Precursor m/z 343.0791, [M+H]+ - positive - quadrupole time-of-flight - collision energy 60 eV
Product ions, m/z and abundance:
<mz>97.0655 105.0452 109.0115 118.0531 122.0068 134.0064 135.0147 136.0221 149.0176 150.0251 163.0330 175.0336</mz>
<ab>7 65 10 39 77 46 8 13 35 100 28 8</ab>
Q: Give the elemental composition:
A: C14H18N2O4S2
Q: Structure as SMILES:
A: c12ccccc1c(NS(=O)(=O)CC(OC)C1CCOC1)ns2
